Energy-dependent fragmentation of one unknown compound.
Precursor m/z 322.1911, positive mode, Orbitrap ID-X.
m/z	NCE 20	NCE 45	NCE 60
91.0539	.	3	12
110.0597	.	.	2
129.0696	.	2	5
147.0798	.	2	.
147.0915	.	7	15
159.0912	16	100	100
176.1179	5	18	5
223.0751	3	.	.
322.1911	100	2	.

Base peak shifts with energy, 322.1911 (C20H24N3O+) first, then 159.0912 (C10H11N2+) at the top of the ramp.
1. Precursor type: [M+H]+
2. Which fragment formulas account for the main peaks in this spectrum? 176.1179 C10H14N3+; 159.0912 C10H11N2+; 147.0915 C9H11N2+; 91.0539 C7H7+
3. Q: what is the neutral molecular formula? C20H23N3O
4. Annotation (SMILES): Cc1cccn2cc(CCNC(=O)CCCc3ccccc3)nc12
